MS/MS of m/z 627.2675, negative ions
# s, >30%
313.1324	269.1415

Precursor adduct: [2M-H]-. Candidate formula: C16H18N4O3. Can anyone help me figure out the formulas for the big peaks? 313.1324 C16H17N4O3-, 269.1415 C15H17N4O-. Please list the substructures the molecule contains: carboxylic acid, amide, benzene ring, piperidine. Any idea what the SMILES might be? Cc1nnc(-c2ccc(C(=O)N3CCCC(C(=O)O)C3)cc2)[nH]1. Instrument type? Bruker timsTOF Pro 2. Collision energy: 40 eV. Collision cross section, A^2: 240.2.
